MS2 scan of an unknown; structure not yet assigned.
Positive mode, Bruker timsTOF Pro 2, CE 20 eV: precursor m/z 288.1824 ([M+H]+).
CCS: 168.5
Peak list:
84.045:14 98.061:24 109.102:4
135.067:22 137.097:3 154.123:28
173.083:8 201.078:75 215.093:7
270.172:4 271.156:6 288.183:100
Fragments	201.078 C10H9N4O+; 154.123 C9H16NO+; 98.061 C5H8NO+
Formula	C15H21N5O
Smiles	Cc1cc(C#N)nc(NC2CCC(=O)NC2C(C)(C)C)n1
